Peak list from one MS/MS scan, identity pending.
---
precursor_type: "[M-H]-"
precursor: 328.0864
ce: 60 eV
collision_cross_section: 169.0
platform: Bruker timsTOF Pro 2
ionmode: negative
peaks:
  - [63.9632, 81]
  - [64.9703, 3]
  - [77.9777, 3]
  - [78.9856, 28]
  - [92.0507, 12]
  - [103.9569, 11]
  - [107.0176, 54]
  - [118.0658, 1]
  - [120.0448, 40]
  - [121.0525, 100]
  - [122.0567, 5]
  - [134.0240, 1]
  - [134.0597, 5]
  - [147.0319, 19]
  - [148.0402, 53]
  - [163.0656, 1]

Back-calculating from [M-H]-, 328.0864 + 1.0073 yields a neutral mass of 329.0937 Da.
Of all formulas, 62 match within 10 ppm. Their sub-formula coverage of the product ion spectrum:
C14H19NO6S +1.1 ppm, 100%
C7H16F5N5O2S -2.5 ppm, 79%
C15H15N5O2S -2.9 ppm, 96%
C15H20FNO2S2 +5.2 ppm, 97%
C12H16FN5O3S -6.4 ppm, 100%
Tied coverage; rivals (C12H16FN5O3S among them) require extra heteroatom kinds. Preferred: C14H19NO6S, +1.1 ppm, RDBE 6.
Given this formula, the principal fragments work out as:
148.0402 C8H6NO2-, loss of C6H12O4S
120.0448 C7H6NO-, loss of C7H12O5S
107.0176 C3H7O2S-, loss of C11H11NO4
103.9569 C2O3S-, loss of C12H18NO3
92.0507 C6H6N-, loss of C8H12O6S
78.9856 CH3O2S-, loss of C13H15NO4
63.9632 O2S-, loss of C14H18NO4
Hence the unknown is Cc1cc(OCC(=O)O)ccc1NC(=O)CS(=O)(=O)C(C)C, corresponding to C14H19NO6S.
Caveat: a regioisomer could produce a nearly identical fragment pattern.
